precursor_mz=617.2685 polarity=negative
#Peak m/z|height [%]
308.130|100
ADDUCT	[2M-H]-
NEUTRAL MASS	309.1376
FORMULA	C16H20FNO4
FRAGMENTS	308.130 C16H19FNO4-
SMILES	Cc1ccc(F)c(C(=O)N(CCC(=O)O)C2CCOCC2)c1
INSTRUMENT	Bruker timsTOF Pro 2
COLLISION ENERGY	20 eV
CCS	241.5
